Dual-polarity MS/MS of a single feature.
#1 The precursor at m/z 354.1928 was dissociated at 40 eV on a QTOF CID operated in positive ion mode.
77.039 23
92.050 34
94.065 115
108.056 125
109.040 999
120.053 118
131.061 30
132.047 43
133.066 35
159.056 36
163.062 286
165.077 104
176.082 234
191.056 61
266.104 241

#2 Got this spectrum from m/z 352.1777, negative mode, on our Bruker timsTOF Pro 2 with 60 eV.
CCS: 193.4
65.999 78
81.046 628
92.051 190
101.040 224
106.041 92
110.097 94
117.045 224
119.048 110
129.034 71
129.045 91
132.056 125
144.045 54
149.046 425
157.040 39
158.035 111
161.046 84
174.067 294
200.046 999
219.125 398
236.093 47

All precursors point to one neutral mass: 353.1855 from 354.1928 as [M+H]+, 353.1850 from 352.1777 as [M-H]-.
FORMULA: C19H23N5O2
FRAGMENTS: from the [M+H]+ precursor, 266.104 C14H12N5O+, 176.082 C9H10N3O+, 165.077 C7H9N4O+, 163.062 C7H7N4O+, 94.065 C6H8N+
SMILES: C(C)C(CC)n1nc(C)cc1-c1nc(CC(=O)Nc2ccccc2)no1
